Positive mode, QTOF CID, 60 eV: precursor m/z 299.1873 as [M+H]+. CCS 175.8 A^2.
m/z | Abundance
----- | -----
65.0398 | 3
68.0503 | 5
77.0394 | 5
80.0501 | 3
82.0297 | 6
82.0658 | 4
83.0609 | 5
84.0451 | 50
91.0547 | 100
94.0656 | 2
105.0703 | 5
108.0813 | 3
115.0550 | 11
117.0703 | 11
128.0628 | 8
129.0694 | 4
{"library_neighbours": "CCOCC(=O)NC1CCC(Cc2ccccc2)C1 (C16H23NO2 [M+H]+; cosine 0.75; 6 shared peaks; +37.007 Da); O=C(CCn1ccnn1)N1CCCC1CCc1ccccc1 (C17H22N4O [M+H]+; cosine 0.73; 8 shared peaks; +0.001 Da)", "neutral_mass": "298.1794", "candidate_formulas": "C9H24ClFN8 (+1.3 ppm), C17H22N4O (+2.2 ppm), C12H28FN2O3P (-7.2 ppm), C13H28ClFN2O2 (-7.7 ppm); 17 CHNOPSFCl formulas within 10 ppm", "formula": "C17H22N4O", "smiles": "Cn1cc(C(=O)N2CCC(CCc3ccccc3)CC2)nn1", "name": "1-(1-methyl-1H-1,2,3-triazole-4-carbonyl)-4-(2-phenylethyl)piperidine"}
